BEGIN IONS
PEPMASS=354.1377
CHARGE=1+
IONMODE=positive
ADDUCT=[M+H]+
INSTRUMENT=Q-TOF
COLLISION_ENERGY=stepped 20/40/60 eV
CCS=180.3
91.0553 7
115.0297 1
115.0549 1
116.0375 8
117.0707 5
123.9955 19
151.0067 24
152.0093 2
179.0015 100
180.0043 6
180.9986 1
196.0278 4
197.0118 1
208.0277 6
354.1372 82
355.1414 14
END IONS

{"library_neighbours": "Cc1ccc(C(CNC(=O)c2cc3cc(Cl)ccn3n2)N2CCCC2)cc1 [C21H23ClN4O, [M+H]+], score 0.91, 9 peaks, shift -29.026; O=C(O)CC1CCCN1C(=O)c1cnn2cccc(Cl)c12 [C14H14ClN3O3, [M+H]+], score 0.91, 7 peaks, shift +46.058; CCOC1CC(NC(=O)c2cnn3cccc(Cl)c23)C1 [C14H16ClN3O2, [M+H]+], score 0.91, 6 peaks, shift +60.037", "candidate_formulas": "C20H20ClN3O (+2.6 ppm), C13H23NO10 (-5.0 ppm), C14H25Cl2N3O3 (+8.9 ppm); 67 CHNOPSFCl formulas within 10 ppm", "formula": "C20H20ClN3O", "precursor_ion": "C20H21ClN3O+", "fragments": "179.0015 C8H4ClN2O+; 151.0067 C7H4ClN2+; 116.0375 C7H4N2+", "smiles": "n12ccc(Cl)cc1cc(C(=O)N1CCCCC1Cc1ccccc1)n2"}
